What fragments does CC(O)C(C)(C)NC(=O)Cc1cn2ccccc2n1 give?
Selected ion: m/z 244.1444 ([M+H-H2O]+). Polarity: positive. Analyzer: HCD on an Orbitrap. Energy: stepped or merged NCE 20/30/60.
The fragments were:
strong (>30%): 131.0601 [C8H7N2+] 158.0712 [C9H8N3+] 244.1446 [C14H18N3O+]
medium (5-30%): 69.0695 [C5H9+] 87.0802 [C5H11O+] 105.0443 159.0552 [C9H7N2O+]
weak (<5%): 41.0384 [C3H5+] 45.0333 [C2H5O+] 86.0962 [C5H12N+] 176.0819 [C9H10N3O+]
